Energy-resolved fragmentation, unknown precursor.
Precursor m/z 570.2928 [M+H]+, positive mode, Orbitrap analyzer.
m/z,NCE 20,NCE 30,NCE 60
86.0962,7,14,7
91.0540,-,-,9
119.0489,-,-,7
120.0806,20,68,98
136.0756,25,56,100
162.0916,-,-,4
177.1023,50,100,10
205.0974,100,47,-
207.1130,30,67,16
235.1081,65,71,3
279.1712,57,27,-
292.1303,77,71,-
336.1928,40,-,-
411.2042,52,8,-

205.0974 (C11H13N2O2+) rules the low-energy spectrum, and 136.0756 (C8H10NO+) rules the high-energy one.
Question: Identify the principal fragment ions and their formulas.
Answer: 411.2042 C22H27N4O4+, 336.1928 C17H26N3O4+, 292.1303 C14H18N3O4+, 279.1712 C15H23N2O3+, 235.1081 C12H15N2O3+, 207.1130 C11H15N2O2+, 205.0974 C11H13N2O2+, 177.1023 C10H13N2O+
Question: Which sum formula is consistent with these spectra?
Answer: C29H39N5O7
Question: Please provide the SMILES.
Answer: CC(C)CC(NC(=O)C(Cc1ccccc1)NC(=O)CNC(=O)C(C)NC(=O)C(N)Cc1ccc(O)cc1)C(=O)O
Question: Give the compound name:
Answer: DADLE
